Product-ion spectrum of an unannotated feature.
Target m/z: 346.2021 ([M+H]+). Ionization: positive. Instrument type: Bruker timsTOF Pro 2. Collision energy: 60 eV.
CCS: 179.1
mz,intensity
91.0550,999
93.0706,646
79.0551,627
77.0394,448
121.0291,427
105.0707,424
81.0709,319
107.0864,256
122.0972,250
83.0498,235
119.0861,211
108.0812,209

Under [M+H]+, neutral M equals 346.2021 - 1.0073 = 345.1948 Da.
Neutral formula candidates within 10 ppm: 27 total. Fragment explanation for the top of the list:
C13H27N7O2S +0.4 ppm, 100%
C20H27NO4 +2.4 ppm, 100%
C14H28N5O3P +5.4 ppm, 100%
C13H24FN7O3 +6.8 ppm, 100%
Coverage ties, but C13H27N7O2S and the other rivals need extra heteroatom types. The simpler C20H27NO4 is right (+2.4 ppm; RDBE 8).
Annotated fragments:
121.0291 C7H5O2+, loss of C13H23NO2
93.0706 C7H9+, loss of C13H19NO4
91.0550 C7H7+, loss of C13H21NO4
79.0551 C6H7+, loss of C14H21NO4
77.0394 C6H5+, loss of C14H23NO4; phenyl
Compound: c1(OCCN2CC3(CCOCC3)C3CCCC32)ccccc1C(=O)O; Formula: C20H27NO4
